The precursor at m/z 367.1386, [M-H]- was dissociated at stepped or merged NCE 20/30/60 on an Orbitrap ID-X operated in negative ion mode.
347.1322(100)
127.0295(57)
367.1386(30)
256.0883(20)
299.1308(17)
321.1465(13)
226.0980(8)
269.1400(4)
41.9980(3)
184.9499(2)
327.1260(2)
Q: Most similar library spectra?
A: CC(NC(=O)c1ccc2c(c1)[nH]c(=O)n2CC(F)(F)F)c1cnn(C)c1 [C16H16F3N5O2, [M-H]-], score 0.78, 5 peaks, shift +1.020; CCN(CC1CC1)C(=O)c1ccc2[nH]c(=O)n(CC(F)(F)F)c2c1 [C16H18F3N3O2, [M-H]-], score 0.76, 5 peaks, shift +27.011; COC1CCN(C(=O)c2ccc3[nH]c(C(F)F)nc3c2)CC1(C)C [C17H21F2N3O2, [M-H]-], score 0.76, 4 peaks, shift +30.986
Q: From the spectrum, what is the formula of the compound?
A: C17H19F3N4O2
Q: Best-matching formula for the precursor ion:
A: C17H18F3N4O2-
Q: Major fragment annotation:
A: 347.1322 C17H17F2N4O2-, 299.1308 C16H16FN4O-, 127.0295 C8H3N2-
Q: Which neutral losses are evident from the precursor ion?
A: FH (hydrogen fluoride) to 347.1322
Q: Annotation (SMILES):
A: CN1CC=C(CNC(=O)c2ccc3c(c2)[nH]c(=O)n3CC(F)(F)F)CC1
